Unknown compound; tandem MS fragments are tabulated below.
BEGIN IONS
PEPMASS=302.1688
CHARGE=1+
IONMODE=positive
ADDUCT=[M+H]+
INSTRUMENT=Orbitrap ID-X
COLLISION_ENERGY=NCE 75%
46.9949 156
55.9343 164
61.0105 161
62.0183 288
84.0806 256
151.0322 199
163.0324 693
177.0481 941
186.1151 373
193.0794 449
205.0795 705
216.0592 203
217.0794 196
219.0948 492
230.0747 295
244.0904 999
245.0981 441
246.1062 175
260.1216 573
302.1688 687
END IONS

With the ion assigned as [M+H]+, the free molecule has mass 302.1688 - 1.0073 = 301.1615.
Filtering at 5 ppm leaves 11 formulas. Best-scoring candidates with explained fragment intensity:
C17H23N3S +0.8 ppm, 98%
C16H25ClFNO +2.2 ppm, 85%
C7H21F2N9S +2.2 ppm, 91%
Best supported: C17H23N3S, mass error +0.8 ppm, RDBE 8.
Observed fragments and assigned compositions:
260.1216 C14H18N3S+, loss of C3H6
245.0981 C13H15N3S+, loss of C4H9
244.0904 C13H14N3S+, loss of C4H10
230.0747 C12H12N3S+, loss of C5H12
219.0948 C12H15N2S+, loss of C5H9N
205.0795 C11H13N2S+, loss of C6H11N
177.0481 C9H9N2S+, loss of C8H15N
163.0324 C8H7N2S+, loss of C9H17N
84.0806 C5H10N+, loss of C12H14N2S; tetrahydropyridinium (piperidine type)
The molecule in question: 2,7-dimethyl-4-(1-piperidinyl)-5,6,7,8-tetrahydro[1]benzothieno[2,3-d]pyrimidine (C17H23N3S), SMILES Cc1nc(N2CCCCC2)c2c3c(sc2n1)CC(C)CC3.
